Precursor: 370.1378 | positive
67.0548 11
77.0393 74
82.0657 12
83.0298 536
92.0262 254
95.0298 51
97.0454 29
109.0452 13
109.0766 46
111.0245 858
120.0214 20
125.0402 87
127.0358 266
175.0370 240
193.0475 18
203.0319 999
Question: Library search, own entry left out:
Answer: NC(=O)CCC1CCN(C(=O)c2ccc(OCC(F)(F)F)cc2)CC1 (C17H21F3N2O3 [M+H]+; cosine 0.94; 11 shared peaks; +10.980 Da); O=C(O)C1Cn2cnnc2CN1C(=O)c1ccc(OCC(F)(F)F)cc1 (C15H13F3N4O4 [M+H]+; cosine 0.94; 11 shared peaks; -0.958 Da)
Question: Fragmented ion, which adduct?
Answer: [M+H]+
Question: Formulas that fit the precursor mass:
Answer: C17H18F3N3O3 (+1.3 ppm), C12H21F2N5O4S (+6.2 ppm), C15H18ClF2N7 (+6.8 ppm), C16H20FN3O6 (-8.4 ppm); 94 CHNOPSFCl formulas within 10 ppm
Question: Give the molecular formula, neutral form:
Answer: C17H18F3N3O3
Question: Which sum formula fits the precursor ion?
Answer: C17H19F3N3O3+
Question: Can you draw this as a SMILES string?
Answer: c1cc(C(=O)NC2(c3noc(C)n3)CCCC2)ccc1OCC(F)(F)F
Question: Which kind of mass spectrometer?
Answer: Bruker timsTOF Pro 2
Question: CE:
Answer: 60 eV
Question: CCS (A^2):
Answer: 187.1
